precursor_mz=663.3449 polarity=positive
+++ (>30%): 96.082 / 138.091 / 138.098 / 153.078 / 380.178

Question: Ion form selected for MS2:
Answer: [2M+H]+
Question: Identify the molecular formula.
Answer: C18H22FN3O2
Question: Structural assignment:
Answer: CCC(NC(=O)NC1CC1c1cccc(F)c1)c1c(C)noc1C
Question: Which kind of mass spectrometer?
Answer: Bruker timsTOF Pro 2
Question: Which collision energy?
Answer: 60 eV
Question: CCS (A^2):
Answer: 243.3
